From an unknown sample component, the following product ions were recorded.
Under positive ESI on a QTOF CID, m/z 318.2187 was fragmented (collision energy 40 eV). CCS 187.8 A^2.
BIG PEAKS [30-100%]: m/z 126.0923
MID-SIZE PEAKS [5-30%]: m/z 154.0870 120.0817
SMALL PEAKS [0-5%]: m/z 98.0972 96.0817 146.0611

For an [M+H]+ ion, the uncharged species has mass 318.2187 - 1.0073 = 317.2114 Da.
Exam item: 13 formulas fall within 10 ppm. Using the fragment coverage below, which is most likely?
C15H28FN3O3 -0.1 ppm, 93%
C16H32NO3P -1.8 ppm, 93%
C18H27N3O2 +3.5 ppm, 100%
C15H31N3O2S -7.2 ppm, 93%
C11H24FN9O +8.3 ppm, 90%
Going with C18H27N3O2 here - most fragments fit it, +3.5 ppm off, RDBE 7.
Candidate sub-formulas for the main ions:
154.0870 C8H12NO2+, loss of C10H16N2
126.0923 C7H12NO+, loss of C11H16N2O
120.0817 C8H10N+, loss of C10H18N2O2
98.0972 C6H12N+, loss of C12H16N2O2
96.0817 C6H10N+, loss of C12H18N2O2
Annotation: CN(C)CCc1ccc(NC(=O)C2(N3CCOCC3)CC2)cc1, C18H27N3O2
